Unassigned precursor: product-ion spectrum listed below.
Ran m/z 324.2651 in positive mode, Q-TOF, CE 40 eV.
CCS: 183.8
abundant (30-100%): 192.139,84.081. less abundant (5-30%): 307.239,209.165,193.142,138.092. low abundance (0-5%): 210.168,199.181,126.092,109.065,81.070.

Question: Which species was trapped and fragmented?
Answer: [M+H]+
Question: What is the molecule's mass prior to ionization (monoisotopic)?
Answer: 323.2573
Question: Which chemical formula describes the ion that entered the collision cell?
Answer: C18H34N3O2+
Question: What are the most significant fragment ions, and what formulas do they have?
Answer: 307.239 C18H31N2O2+; 209.165 C12H21N2O+; 192.139 C12H18NO+; 138.092 C8H12NO+; 84.081 C5H10N+
Question: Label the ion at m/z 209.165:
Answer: C12H21N2O+
Question: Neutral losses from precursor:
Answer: H3N (ammonia) to 307.239
Question: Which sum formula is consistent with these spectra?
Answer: C18H33N3O2
Question: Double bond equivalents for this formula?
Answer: 4
Question: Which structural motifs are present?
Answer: amide; primary amine; tertiary amine; morpholine; pyrrolidine
Question: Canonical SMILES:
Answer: CC1CN(CC2CCCN2C(=O)C2CCCC(N)C2)CC(C)O1
